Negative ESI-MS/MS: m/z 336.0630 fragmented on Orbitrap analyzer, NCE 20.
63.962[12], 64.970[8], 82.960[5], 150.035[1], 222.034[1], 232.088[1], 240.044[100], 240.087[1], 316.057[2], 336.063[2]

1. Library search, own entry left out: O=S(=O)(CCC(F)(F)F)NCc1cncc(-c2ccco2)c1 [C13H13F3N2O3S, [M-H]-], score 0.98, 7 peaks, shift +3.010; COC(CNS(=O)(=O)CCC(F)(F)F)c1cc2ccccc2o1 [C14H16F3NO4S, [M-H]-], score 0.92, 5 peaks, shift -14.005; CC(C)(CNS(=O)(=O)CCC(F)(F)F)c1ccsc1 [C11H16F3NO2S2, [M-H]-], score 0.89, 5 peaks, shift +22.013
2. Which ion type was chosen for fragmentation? [M-H]-
3. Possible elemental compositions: C8H13F2N9S2 (-0.2 ppm), C12H14F3N3O3S (-1.5 ppm), C11H12N7O4P (+4.3 ppm), C10H14ClF2N7S (+4.4 ppm); 43 CHNOPSFCl formulas within 5 ppm
4. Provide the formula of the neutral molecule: C12H14F3N3O3S
5. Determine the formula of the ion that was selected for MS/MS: C12H13F3N3O3S-
6. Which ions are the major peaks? 240.044 C9H10N3O3S-, 64.970 HO2S-, 63.962 O2S-
7. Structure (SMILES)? Cn1nccc1-c1ccc(CNS(=O)(=O)CCC(F)(F)F)o1
